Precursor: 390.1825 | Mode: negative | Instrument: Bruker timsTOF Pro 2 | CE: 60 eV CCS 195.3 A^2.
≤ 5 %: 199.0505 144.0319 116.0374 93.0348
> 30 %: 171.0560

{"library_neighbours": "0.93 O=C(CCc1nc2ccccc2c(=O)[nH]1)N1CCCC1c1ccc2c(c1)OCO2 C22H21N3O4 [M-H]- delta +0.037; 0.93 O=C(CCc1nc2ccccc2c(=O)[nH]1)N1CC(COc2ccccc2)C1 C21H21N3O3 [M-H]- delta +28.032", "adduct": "[M-H]-", "candidate_formulas": "C23H25N3O3 (+0.5 ppm), C13H23F6N7 (-5.5 ppm), C15H32F2NO6P (-9.6 ppm), C13H29N9OS2 (-9.9 ppm); 79 CHNOPSFCl formulas within 10 ppm", "formula": "C23H25N3O3", "fragments": "199.0505 C11H7N2O2-; 171.0560 C10H7N2O-; 93.0348 C6H5O-", "smiles": "O=C(CCc1nc2ccccc2c(=O)[nH]1)N1CCC(COc2ccccc2)CC1", "name": "2-{3-oxo-3-[4-(phenoxymethyl)piperidin-1-yl]propyl}-3,4-dihydroquinazolin-4-one"}
